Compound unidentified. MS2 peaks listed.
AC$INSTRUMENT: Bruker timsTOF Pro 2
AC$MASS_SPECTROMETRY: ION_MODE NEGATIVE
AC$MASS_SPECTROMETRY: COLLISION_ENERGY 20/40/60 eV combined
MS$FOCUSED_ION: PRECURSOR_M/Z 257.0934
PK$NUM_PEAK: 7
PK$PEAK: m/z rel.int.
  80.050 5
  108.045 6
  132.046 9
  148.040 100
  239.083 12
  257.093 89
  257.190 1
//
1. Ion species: [M-H]-
2. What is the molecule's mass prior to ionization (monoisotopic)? 258.1004
3. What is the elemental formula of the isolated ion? C14H13N2O3-
4. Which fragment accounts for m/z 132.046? C8H6NO-
5. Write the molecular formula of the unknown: C14H14N2O3
6. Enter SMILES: Cc1ccc(O)c(NC(=O)c2ccn(C)c(=O)c2)c1
